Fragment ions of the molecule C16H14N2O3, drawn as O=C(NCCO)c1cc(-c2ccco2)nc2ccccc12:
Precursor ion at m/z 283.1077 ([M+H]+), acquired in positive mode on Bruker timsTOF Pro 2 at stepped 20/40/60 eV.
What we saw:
<mz_values>283.1087 237.1031 195.0694 167.0741 166.0662</mz_values>
<intensity_values>100 6 21 35 13</intensity_values>
<ion>"C16H15N2O3+" "C15H13N2O+" "C13H9NO+" "C12H9N+" "C12H8N+"</ion>
